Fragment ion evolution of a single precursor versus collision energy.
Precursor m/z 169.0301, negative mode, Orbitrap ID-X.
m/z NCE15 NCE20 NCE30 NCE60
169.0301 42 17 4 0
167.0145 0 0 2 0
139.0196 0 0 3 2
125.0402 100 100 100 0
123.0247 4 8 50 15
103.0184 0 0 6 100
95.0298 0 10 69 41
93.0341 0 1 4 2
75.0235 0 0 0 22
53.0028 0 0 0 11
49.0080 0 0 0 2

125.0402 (C7H6FO-) dominates at low energy and 103.0184 (C7H3O-) at high energy.
adduct: [M-H]-
fragments: 125.0402 C7H6FO-, 123.0247 C7H4FO-, 103.0184 C7H3O-, 95.0298 C6H4F-, 75.0235 C6H3-
formula: C8H7FO3
smiles: O=C(O)C(O)c1ccc(F)cc1
name: 4-Fluoromandelic acid
